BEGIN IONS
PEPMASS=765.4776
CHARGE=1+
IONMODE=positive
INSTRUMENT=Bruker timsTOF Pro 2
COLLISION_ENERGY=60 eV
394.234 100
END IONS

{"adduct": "[2M+Na]+", "formula": "C19H29N7O", "fragments": "394.234 C19H29N7NaO+"}
